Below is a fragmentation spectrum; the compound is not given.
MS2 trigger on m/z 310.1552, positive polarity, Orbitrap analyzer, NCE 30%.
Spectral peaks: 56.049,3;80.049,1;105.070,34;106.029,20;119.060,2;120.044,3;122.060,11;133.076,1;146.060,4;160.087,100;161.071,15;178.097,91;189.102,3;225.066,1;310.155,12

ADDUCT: [M+H]+
FORMULA: C18H19N3O2
RDBE: 11
SMILES: C1C(C)=NN(C(=O)Cc2ccc(C)cc2)C1(O)c1cccnc1
NAME: 3-methyl-1-[(4-methylphenyl)acetyl]-5-(3-pyridinyl)-4,5-dihydro-1H-pyrazol-5-ol
